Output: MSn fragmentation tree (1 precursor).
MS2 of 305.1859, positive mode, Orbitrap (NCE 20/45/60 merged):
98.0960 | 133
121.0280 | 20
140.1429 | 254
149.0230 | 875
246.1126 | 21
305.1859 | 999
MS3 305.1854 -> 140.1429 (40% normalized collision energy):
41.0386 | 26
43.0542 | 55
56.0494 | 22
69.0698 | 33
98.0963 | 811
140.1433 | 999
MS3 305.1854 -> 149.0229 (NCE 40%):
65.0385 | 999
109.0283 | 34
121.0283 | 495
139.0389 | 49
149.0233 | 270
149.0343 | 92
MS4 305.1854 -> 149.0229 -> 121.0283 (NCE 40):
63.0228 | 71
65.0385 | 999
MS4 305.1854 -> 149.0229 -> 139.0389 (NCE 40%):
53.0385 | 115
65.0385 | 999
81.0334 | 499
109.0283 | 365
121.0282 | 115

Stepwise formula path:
C17H25N2O3+ -(C8H7NO3)-> C9H18N+
C17H25N2O3+ -(C9H20N2)-> C8H5O3+ -(CO)-> C7H5O2+
- Adduct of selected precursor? [M+H]+
- Formula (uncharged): C17H24N2O3
- Putative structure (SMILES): CC(C)N1CCC(CNC(=O)c2ccc3c(c2)OCO3)CC1
